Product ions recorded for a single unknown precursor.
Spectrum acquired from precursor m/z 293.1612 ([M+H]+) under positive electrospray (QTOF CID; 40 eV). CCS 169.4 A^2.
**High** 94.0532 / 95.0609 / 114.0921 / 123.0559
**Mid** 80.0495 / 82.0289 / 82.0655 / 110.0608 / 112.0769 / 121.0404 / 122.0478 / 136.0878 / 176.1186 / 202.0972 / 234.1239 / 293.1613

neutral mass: 292.1535
precursor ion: C14H21N4O3+
fragments: 123.0559 C6H7N2O+, 114.0921 C6H12NO+, 95.0609 C5H7N2+, 94.0532 C5H6N2+, 82.0655 C5H8N+
formula: C14H20N4O3
rdbe: 7
groups: amide, methoxy, pyrrolidine
smiles: CNC(=O)C1(COC)CCCN1C(=O)c1cnnc(C)c1
